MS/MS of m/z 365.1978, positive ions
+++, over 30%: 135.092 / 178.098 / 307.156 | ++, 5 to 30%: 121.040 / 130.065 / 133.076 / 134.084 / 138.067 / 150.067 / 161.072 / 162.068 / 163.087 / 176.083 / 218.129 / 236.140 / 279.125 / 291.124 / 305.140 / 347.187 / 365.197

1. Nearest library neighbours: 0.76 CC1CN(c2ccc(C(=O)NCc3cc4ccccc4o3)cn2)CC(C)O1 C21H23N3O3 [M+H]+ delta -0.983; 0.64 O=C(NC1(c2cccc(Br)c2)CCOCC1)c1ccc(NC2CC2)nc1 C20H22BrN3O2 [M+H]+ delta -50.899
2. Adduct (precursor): [M+H]+
3. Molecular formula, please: C21H24N4O2
4. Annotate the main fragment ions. 347.187 C21H23N4O+, 307.156 C18H19N4O+, 178.098 C9H12N3O+, 135.092 C8H11N2+, 130.065 C9H8N+
5. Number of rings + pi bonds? 12
6. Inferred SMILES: c1cc(C#N)ccc1C(C)NC(=O)c1ccc(N2CC(C)OC(C)C2)nc1
7. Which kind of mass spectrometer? Bruker timsTOF Pro 2
8. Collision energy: 40 eV
9. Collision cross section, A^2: 207.2
